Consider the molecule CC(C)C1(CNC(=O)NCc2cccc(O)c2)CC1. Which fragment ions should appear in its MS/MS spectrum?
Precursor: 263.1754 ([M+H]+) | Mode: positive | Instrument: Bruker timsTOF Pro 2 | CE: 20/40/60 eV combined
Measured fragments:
72.0805 13.9 = C4H10N+, 77.0385 34.4 = C6H5+, 79.0542 10.3 = C6H7+, 91.0549 2.2 = C7H7+, 97.1017 10.4 = C7H13+, 107.0496 99.9 = C7H7O+, 114.1281 100.0 = C7H16N+, 136.0521 5.6, 144.0440 3.4 = C9H6NO+, 151.0771 6.7, 167.0813 27.9 = C8H11N2O2+, 179.0822 12.9 = C9H11N2O2+, 263.1758 83.7 = C15H23N2O2+
